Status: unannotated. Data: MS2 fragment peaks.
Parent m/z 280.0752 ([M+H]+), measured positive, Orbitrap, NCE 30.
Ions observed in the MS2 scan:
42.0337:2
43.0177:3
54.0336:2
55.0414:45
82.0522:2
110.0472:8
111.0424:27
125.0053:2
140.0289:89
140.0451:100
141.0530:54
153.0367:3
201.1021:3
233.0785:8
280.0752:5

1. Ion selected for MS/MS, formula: C12H14N3O3S+
2. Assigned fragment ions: 141.0530 C5H7N3O2+, 140.0451 C5H6N3O2+, 140.0289 C7H8OS+, 111.0424 C4H5N3O+, 110.0472 C5H6N2O+
3. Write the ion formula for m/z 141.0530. C5H7N3O2+
4. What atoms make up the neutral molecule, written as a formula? C12H13N3O3S
5. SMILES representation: O=[N+]([O-])c1cnc(COc2ccc(SC)cc2)n1C
6. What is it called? Fexinidazole
